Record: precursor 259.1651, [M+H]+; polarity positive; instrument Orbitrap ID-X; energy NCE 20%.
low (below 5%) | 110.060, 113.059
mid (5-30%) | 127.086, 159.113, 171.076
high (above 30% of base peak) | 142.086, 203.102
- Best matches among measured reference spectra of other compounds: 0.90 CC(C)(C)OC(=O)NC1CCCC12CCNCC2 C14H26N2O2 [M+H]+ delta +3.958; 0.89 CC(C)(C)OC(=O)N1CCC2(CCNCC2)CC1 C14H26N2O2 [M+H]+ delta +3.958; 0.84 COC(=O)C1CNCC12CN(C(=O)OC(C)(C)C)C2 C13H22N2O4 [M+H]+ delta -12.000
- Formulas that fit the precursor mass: C12H22N2O4 (-0.5 ppm), C13H23FN2S (+4.7 ppm)
- Write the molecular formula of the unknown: C12H22N2O4
- For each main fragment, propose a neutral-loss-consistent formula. 203.102 C8H15N2O4+, 171.076 C7H11N2O3+, 159.113 C7H15N2O2+, 142.086 C7H12NO2+, 127.086 C6H11N2O+, 110.060 C6H8NO+
- What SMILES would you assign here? COC(=O)C1CNCCC1NC(=O)OC(C)(C)C
